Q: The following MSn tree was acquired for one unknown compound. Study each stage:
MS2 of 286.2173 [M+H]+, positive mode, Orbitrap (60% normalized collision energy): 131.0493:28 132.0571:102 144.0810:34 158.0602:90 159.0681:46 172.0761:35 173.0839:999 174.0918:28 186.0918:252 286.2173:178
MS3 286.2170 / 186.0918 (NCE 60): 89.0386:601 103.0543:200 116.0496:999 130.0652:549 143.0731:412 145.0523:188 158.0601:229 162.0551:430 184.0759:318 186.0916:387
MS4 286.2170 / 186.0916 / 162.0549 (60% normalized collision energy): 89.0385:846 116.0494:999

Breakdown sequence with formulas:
C19H28NO+, minus C7H16 gives C12H12NO+
Based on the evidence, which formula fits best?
C19H27NO
How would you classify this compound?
Quinolones and derivatives
Candidate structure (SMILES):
CCCCCCCCCc1cc(=O)c2ccccc2n1C
Give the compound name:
1-Methyl-2-nonylquinolin-4(1H)-one
Exam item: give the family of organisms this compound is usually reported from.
Rutaceae
